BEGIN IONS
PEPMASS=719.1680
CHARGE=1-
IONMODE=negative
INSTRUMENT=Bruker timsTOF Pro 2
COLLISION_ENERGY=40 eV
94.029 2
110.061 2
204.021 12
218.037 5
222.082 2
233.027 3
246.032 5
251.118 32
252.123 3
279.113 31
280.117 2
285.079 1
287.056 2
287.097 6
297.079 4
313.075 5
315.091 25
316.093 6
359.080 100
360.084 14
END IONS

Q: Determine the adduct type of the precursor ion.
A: [2M-H]-
Q: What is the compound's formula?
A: C18H17ClN2O4
Q: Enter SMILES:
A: CC(C(=O)O)N(C(=O)c1ccc(Oc2ccncc2)c(Cl)c1)C1CC1
Q: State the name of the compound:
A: 2-{1-[3-chloro-4-(pyridin-4-yloxy)phenyl]-N-cyclopropylformamido}propanoic acid
